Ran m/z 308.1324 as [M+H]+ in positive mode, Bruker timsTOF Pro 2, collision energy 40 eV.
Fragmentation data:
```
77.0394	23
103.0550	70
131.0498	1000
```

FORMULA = C16H21NO3S
FRAGMENTS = 131.0498 C9H7O+, 103.0550 C8H7+
DIAGNOSTIC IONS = 77.0394 = phenyl
SMILES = CC1(C)CCN(Cc2coc3ccccc23)CCS1(=O)=O
